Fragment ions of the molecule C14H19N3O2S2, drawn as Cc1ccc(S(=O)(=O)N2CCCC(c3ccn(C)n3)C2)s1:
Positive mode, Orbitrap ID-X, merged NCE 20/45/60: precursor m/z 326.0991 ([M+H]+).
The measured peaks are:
326.0991|999
95.0602|546
228.0801|434
135.0916|278
109.0758|227
160.9725|211
164.1182|201
113.0054|145
149.1073|100
57.0571|83
97.0104|52
94.0649|51
96.0680|49
121.0759|45
85.0103|41
97.0758|40
53.0384|36
133.0759|35
56.0493|32
136.0869|31
